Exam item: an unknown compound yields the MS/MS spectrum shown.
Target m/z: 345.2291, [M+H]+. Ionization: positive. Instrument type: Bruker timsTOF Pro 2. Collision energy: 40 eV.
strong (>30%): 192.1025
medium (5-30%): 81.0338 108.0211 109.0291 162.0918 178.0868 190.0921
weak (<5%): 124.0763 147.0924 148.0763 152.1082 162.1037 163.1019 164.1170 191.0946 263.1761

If [M+H]+ is correct, the neutral compound is 345.2291 - 1.0073 = 344.2218 Da.
Entry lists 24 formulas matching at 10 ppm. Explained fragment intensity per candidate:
C12H28N10S -0.3 ppm, 77%
C19H28N4O2 +1.7 ppm, 94%
C14H29ClN8 +4.2 ppm, 91%
C12H25FN10O +6.2 ppm, 94%
Equal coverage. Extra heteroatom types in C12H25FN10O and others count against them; C19H28N4O2 stands (+1.7 ppm, RDBE 8).
Proposed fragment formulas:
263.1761 C15H23N2O2+, loss of C4H6N2
192.1025 C11H14NO2+, loss of C8H15N3
178.0868 C10H12NO2+, loss of C9H17N3
163.1019 C10H13NO+, loss of C9H16N3O
162.0918 C10H12NO+, loss of C9H17N3O
152.1082 C9H14NO+, loss of C10H15N3O
147.0924 C9H11N2+, loss of C10H18N2O2
109.0291 C6H5O2+, loss of C13H24N4
81.0338 C5H5O+, loss of C14H24N4O
Bond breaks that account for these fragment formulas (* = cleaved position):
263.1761 *CC1CCCN1C(=O)c1ccc(CN(CC)CC)o1
192.1025 *Cc1ccc(C(=O)N2CCCC2C*)o1
178.0868 *C(=O)c1ccc(CN(CC)CC)o1
152.1082 *c1ccc(CN(CC)CC)o1
Hence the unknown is CCN(CC)Cc1ccc(C(=O)N2CCCC2Cn2cc(C)cn2)o1, corresponding to C19H28N4O2.
